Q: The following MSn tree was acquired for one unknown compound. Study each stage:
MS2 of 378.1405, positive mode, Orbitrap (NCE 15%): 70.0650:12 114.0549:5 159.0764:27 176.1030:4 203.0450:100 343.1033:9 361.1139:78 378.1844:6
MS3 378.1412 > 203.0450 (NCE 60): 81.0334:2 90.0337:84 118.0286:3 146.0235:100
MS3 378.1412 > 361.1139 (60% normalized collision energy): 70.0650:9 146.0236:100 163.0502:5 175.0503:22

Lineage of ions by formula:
C16H20N5O6+ -(C6H13N3O3)-> C10H7N2O3+
C16H20N5O6+ -(H3N)-> C16H17N4O6+
- Note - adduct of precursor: [M+H]+
- Give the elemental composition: C16H19N5O6
- Molecular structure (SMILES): N(CCCC(NC(=O)Cn1c(=O)[nH]c2ccccc2c1=O)C(=O)O)C(N)=O
